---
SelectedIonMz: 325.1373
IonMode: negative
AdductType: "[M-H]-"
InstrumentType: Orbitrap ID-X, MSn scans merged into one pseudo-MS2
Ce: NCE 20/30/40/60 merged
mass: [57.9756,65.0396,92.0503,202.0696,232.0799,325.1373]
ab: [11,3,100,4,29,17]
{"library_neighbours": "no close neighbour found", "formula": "C19H22N2OS", "smiles": "S=C(NCC1(c2ccccc2)CCOCC1)Nc1ccccc1", "name": "1-phenyl-3-[(4-phenyloxan-4-yl)methyl]thiourea"}
